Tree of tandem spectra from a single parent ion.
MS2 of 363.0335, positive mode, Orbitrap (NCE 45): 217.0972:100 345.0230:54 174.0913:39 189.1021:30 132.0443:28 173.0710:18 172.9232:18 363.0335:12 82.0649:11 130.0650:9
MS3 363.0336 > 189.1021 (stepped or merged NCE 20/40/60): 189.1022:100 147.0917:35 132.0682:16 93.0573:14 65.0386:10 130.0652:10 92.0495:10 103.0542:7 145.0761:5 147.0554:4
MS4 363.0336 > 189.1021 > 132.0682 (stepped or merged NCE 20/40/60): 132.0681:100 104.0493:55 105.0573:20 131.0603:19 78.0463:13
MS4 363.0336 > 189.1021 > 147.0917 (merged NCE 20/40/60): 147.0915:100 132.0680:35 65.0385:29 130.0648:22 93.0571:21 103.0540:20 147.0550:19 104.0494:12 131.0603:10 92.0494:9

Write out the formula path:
C16H16BrN2O3+ -(C5H3BrO2)-> C11H13N2O+ -(C3H5O)-> C8H8N2+
C16H16BrN2O3+ -(C5H3BrO2)-> C11H13N2O+ -(C2H2O)-> C9H11N2+
adduct: [M+H]+
formula: C16H15BrN2O3
smiles: O=C(Nc1cccc(N2CCCCC2=O)c1)c1ccc(Br)o1
name: 5-bromo-N-[3-(2-oxopiperidin-1-yl)phenyl]furan-2-carboxamide
